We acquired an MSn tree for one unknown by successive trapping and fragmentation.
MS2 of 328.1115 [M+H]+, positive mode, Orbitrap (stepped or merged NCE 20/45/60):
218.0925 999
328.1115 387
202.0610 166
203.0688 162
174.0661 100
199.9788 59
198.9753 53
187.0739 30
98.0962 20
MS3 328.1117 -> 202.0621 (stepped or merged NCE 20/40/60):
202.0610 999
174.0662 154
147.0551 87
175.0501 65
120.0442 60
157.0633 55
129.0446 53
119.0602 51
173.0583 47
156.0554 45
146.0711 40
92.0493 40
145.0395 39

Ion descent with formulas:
C17H18N3O2S+ -(C7H10S)-> C10H8N3O2+
FORMULA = C17H17N3O2S
SMILES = COc1cc2ncnc(N3CCc4sccc4C3)c2cc1OC
